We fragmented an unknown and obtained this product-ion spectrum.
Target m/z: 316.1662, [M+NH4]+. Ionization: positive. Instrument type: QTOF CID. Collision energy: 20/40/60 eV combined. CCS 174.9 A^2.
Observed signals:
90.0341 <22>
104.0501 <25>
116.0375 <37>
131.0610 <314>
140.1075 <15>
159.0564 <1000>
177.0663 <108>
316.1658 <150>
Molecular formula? C17H18N2O3. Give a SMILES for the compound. O=C1OCCN1c1ccc(CNCc2cccc(O)c2)cc1. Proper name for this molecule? 3-[4-({[(3-hydroxyphenyl)methyl]amino}methyl)phenyl]-1,3-oxazolidin-2-one.
